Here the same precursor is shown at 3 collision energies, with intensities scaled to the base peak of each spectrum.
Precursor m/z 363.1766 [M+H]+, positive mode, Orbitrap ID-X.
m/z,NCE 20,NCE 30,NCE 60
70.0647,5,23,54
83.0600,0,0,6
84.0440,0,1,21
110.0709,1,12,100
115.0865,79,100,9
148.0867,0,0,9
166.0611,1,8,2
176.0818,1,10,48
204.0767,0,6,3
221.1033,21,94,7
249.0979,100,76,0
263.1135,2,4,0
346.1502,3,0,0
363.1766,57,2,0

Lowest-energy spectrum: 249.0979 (C11H13N4O3+) on top. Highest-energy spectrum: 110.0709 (C5H8N3+) on top.
Q: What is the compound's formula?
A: C16H22N6O4
Q: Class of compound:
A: Organic acids and derivatives > Carboxylic acids and derivatives > Amino acids, peptides, and analogues
Q: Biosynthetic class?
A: Amino acids and Peptides > Small peptides
Q: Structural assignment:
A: NC(=O)C1CCCN1C(=O)C(Cc1cnc[nH]1)NC(=O)C1CCC(=O)N1
Q: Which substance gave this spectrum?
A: protirelin
Q: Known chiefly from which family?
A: Hominidae
